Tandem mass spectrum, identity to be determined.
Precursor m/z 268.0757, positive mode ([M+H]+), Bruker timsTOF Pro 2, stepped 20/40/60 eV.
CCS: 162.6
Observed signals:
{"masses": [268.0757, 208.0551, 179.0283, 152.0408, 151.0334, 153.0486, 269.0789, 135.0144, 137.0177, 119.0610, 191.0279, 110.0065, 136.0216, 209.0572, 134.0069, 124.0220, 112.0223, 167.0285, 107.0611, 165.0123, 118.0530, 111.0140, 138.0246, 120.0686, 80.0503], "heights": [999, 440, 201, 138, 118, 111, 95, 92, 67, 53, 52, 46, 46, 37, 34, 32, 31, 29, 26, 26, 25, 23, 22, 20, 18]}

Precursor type [M+H]+; M(neutral) = 268.0757 - 1.0073 = 267.0684 Da.
Candidate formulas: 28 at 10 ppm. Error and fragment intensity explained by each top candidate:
C11H13N3O3S +2.5 ppm, 93%
C10H15ClFNO4 +4.0 ppm, 69%
C9H15FNO5P +4.6 ppm, 71%
C8H11F2N3O5 +6.5 ppm, 64%
C9H10FN7S -6.8 ppm, 54%
best_formula=C11H13N3O3S ppm_error=+2.5 rdbe=7
Product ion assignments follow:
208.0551 C9H10N3OS+, loss of C2H4O2
191.0279 C9H7N2OS+, loss of C2H7NO2
179.0283 C8H7N2OS+, loss of C3H7NO2
153.0486 C7H9N2S+, loss of C4H5NO3
152.0408 C7H8N2S+, loss of C4H6NO3
151.0334 C7H7N2S+, loss of C4H7NO3
137.0177 C6H5N2S+, loss of C5H9NO3
135.0144 C7H5NS+, loss of C4H9N2O3
134.0069 C7H4NS+, loss of C4H10N2O3
Structural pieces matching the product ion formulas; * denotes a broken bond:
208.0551 *CNC(=O)c1cc2c(C)nn(C)c2s1
179.0283 *C(=O)c1cc2c(C)nn(C)c2s1
153.0486 *c1cc2c(C)nn(C)c2s1
152.0408 *c1cc2c(C)nn(C)c2s1
Identified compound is methyl 2-({1,3-dimethyl-1H-thieno[2,3-c]pyrazol-5-yl}formamido)acetate; C11H13N3O3S; O=C(NCC(=O)OC)c1cc2c(C)nn(C)c2s1
